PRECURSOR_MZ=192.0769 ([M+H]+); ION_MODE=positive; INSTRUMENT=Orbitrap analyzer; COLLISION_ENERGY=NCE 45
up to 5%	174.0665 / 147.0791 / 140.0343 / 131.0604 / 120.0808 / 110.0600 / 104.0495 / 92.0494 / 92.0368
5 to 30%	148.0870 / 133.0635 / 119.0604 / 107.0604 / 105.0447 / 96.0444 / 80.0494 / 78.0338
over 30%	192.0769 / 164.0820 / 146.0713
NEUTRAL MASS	191.0695
PRECURSOR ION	C9H10N3O2+
FRAGMENTS	164.0820 C8H10N3O+, 148.0870 C8H10N3+, 146.0713 C8H8N3+
FORMULA	C9H9N3O2
SMILES	Cc1nn(C)c2ncc(C(=O)O)cc12
